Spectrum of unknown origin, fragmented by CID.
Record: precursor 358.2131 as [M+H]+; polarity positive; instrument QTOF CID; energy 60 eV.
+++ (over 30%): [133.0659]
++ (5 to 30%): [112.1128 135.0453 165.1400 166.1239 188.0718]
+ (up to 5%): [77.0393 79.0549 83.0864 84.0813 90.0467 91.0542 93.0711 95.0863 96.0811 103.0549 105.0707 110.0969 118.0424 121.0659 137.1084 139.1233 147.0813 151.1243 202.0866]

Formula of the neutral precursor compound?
C20H27N3O3
Q: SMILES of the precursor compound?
COc1ccc(-c2cnc(CCC(=O)N3CCCC(C)C3CN)o2)cc1
